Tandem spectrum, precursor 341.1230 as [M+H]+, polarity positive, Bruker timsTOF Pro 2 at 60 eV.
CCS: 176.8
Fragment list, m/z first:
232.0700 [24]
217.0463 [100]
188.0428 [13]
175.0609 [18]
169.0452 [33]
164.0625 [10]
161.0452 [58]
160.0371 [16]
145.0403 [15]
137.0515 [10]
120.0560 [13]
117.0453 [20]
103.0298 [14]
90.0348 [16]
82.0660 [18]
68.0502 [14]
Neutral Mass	340.1147
Formula	C15H15F3N4O2
Precursor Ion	C15H16F3N4O2+
Smiles	Cc1cc(C(F)(F)F)c2c(=O)n(Cc3c(C)noc3C)n(C)c2n1
